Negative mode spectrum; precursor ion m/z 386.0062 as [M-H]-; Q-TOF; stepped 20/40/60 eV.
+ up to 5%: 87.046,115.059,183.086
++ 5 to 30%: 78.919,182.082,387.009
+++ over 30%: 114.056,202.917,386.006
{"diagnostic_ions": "78.919 = bromide", "formula": "C15H18BrNO4S", "groups": "carboxylic acid, amide, benzene ring, pyrrolidine, aryl bromide", "name": "1-[4-(4-bromobenzenesulfinyl)butanoyl]pyrrolidine-2-carboxylic acid", "smiles": "O=C(CCCS(=O)c1ccc(Br)cc1)N1CCCC1C(=O)O"}
